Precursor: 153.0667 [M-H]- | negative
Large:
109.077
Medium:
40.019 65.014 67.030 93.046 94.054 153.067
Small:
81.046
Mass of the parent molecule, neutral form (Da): 154.0742. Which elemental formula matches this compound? C7H10N2O2. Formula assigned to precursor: C7H9N2O2-. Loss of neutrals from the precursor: CO2 (carbon dioxide) to 109.077. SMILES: CC(C)c1cc(C(=O)O)n[nH]1. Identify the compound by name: 5-isopropyl-1H-pyrazole-3-carboxylic acid. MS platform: Orbitrap ID-X, MSn scans merged into one pseudo-MS2. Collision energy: NCE 15/20/40/60 merged.
